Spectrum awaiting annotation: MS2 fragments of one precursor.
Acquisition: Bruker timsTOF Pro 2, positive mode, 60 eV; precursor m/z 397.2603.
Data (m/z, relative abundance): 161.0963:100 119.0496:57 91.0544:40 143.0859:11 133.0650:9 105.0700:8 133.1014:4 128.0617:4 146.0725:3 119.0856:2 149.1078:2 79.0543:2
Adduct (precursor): [M+H]+. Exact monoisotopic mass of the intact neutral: 396.2525. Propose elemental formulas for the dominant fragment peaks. 161.0963 C11H13O+, 143.0859 C11H11+, 133.1014 C10H13+, 133.0650 C9H9O+, 128.0617 C10H8+, 119.0496 C8H7O+, 105.0700 C8H9+, 91.0544 C7H7+. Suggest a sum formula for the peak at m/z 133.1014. C10H13+. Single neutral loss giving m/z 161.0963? C12H20N4O. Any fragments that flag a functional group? 91.0544 = benzyl/tropylium. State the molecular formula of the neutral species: C23H32N4O2. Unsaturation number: 10. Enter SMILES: Cc1nn(C)c(C)c1C1C(CNCc2ccc3c(c2)CC(C)(C)O3)CC(=O)N1C.
